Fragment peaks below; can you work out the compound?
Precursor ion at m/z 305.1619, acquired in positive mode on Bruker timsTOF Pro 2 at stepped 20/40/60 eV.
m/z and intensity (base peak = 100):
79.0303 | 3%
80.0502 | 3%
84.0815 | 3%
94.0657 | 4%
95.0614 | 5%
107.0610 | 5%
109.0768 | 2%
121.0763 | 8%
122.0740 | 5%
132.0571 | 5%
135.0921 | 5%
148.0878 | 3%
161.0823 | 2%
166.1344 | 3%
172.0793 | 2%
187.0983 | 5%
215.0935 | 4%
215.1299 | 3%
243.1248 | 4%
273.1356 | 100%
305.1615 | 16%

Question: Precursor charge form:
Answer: [M+H]+
Question: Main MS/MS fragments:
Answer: 273.1356 C14H17N4O2+; 121.0763 C7H9N2+; 107.0610 C6H7N2+
Question: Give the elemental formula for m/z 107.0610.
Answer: C6H7N2+
Question: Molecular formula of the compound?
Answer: C15H20N4O3
Question: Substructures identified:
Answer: amide; methoxy; piperidine; pyrazole
Question: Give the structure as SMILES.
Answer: N1(C(=O)c2conc2COC)CCC(c2c[nH]nc2C)CC1
